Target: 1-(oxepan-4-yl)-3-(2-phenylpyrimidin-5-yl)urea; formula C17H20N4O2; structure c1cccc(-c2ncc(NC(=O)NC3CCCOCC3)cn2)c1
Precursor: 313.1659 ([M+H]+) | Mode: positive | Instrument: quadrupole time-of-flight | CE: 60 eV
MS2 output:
198.0667 100 C11H8N3O+
172.0881 29 C10H10N3+
171.0560 16
170.0721 11 C10H8N3+
155.0608 6 C10H7N2+
145.0771 73
143.0611 15
128.0503 12
120.0201 20 C5H2N3O+
118.0657 11
116.0504 20
104.0503 42
95.0249 3 C4H3N2O+
93.0091 17
91.0550 9
77.0392 8 C6H5+
Ion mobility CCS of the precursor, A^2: 183.7
